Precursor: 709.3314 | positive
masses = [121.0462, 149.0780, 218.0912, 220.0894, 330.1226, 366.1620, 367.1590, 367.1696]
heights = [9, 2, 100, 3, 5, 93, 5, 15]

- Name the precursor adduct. [2M+Na]+
- So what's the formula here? C19H22FN3O2
- Deduce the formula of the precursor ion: C38H44F2N6NaO4+
- Degree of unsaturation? 10
- MS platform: Bruker timsTOF Pro 2
- Which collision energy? 60 eV
